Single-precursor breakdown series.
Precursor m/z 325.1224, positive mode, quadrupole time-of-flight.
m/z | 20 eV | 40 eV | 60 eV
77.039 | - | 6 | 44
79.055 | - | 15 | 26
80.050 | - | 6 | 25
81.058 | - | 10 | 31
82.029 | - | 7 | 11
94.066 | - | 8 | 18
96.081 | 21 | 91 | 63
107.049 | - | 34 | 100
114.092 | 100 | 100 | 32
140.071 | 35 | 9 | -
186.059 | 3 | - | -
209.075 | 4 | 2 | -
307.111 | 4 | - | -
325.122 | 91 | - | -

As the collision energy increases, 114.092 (C6H12NO+) gives way to 107.049 (C7H7O+) as the dominant ion.
Determine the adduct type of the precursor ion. [M+H]+. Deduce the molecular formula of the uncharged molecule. C15H20N2O4S. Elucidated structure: CS(=O)(=O)c1ccc(CNC(=O)N2CC3CCC(C2)O3)cc1. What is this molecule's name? N-[(4-methanesulfonylphenyl)methyl]-8-oxa-3-azabicyclo[3.2.1]octane-3-carboxamide.
